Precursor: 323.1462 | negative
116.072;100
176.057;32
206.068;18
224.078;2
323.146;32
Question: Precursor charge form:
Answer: [M-H]-
Question: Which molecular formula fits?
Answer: C13H20N6O4
Question: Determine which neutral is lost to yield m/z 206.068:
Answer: C5H11NO2
Question: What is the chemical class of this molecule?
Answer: Carboxylic acids and derivatives / Amino acids, peptides, and analogues
Question: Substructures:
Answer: ester, primary amine, imidazole, pyrimidine
Question: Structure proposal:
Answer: CC(C)C(N)C(=O)OCCOCn1cnc2c(=O)nc(N)[nH]c21
Question: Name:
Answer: Valacyclovir
Question: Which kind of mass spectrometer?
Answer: Orbitrap ID-X
Question: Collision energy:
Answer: NCE 20
